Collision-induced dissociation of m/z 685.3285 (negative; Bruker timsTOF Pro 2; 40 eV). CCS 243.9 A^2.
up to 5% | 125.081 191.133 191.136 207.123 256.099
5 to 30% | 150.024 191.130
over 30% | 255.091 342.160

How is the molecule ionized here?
[2M-H]-
Elemental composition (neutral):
C14H25N5O3S
Functional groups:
tertiary amine, sulfonamide, piperidine, morpholine
What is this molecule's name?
4-({1-[(5-ethyl-1H-1,2,4-triazol-3-yl)methyl]piperidin-3-yl}sulfonyl)morpholine
Connectivity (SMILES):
CCc1nc(CN2CCCC(S(=O)(=O)N3CCOCC3)C2)n[nH]1
